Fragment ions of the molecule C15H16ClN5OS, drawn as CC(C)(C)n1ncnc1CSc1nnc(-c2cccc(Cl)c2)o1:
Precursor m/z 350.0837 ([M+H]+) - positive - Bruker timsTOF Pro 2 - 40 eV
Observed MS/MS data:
82.0411 (0.17) = C3H4N3+
111.0005 (0.08)
114.0127 (1.00) = C3H4N3S+
138.9971 (0.12)
179.0014 (0.19) = C8H4ClN2O+
181.0173 (0.30)
212.9892 (0.49) = C8H6ClN2OS+
261.0420 (0.06)
